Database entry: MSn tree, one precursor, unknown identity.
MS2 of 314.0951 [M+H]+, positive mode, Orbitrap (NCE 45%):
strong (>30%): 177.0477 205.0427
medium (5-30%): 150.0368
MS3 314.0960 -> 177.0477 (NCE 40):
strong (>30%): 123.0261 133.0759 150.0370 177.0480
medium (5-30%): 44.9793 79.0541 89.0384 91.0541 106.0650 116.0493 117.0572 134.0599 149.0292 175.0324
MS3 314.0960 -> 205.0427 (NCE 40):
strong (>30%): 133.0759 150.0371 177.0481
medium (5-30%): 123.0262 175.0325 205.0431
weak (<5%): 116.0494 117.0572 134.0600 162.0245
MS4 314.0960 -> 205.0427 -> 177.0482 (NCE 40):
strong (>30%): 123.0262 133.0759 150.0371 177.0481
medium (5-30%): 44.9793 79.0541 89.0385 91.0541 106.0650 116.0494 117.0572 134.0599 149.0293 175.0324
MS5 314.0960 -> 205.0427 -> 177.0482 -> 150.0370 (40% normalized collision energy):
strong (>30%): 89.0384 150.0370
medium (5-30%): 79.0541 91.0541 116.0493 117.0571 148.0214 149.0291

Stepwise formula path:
C16H16N3O2S+ -(C7H7NO2)-> C9H9N2S+
C16H16N3O2S+ -(C6H7NO)-> C10H9N2OS+ -(CO)-> C9H9N2S+ -(CHN)-> C8H8NS+
formula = C16H15N3O2S
smiles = Cc1cc(C)c2c(N)c(C(=O)Nc3cccc(O)c3)sc2n1
